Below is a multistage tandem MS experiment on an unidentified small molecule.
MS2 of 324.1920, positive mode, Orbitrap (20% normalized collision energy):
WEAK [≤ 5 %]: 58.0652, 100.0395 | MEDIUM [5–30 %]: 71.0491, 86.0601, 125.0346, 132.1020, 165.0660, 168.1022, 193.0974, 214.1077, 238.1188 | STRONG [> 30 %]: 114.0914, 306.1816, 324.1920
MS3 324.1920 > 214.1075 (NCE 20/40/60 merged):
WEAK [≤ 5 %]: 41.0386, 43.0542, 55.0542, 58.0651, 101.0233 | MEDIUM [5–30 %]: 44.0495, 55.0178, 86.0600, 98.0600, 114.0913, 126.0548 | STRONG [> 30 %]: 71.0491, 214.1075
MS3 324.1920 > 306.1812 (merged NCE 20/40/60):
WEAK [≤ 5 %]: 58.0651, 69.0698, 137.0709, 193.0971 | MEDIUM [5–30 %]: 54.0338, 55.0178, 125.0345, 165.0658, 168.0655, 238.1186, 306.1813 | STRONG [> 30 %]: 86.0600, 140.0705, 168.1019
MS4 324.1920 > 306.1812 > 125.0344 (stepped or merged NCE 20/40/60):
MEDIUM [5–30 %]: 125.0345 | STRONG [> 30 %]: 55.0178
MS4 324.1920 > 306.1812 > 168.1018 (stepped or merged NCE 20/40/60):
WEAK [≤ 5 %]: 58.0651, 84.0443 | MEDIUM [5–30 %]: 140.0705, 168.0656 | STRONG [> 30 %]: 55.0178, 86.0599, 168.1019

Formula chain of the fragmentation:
C16H26N3O4+ -(H2O)-> C16H24N3O3+ -(C11H19NO)-> C5H5N2O2+
C16H26N3O4+ -(H2O)-> C16H24N3O3+ -(C7H10N2O)-> C9H14NO2+
{"adduct": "[M+H]+", "formula": "C16H25N3O4", "smiles": "OCCC1COCCN1C(=O)CCc1nc(C2CCCC2)no1"}
